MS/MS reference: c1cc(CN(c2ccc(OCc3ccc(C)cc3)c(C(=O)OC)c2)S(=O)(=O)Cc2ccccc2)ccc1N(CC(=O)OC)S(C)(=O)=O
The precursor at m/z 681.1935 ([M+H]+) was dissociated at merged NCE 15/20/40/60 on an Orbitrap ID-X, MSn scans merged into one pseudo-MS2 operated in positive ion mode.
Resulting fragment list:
89.039 10 C7H5+
91.054 35 C7H7+
104.049 10
118.065 83 C8H8N+
160.039 12 C9H6NO2+
178.050 20
178.087 100 C10H12NO2+
192.066 18
